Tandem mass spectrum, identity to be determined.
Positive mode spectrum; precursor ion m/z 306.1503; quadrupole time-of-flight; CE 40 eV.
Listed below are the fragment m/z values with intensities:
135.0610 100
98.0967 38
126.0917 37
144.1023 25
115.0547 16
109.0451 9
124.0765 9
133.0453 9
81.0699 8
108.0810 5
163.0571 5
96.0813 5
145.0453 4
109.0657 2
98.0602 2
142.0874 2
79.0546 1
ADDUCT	[M+H]+
NEUTRAL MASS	305.1427
PRECURSOR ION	C17H21FNO3+
FRAGMENTS	144.1023 C7H14NO2+; 135.0610 C9H8F+; 126.0917 C7H12NO+; 115.0547 C9H7+; 98.0967 C6H12N+
DIAGNOSTIC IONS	109.0451 = fluorobenzyl
FORMULA	C17H20FNO3
RDBE	8
GROUPS	carboxylic acid; amide; benzene ring; piperidine; aryl fluoride
SMILES	CC1CN(C(=O)CC=Cc2ccc(F)cc2)CCC1C(=O)O
